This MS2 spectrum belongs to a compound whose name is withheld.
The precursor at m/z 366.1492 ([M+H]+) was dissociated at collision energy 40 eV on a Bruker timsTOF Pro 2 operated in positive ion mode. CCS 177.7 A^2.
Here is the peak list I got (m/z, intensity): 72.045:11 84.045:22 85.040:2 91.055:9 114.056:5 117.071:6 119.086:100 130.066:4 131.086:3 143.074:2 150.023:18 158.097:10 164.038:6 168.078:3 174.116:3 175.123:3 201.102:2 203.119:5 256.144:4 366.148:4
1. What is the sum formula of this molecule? C17H23N3O4S
2. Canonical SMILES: c1cccc(C(C)Cc2nnc(C3CN(S(C)(=O)=O)CCO3)o2)c1C
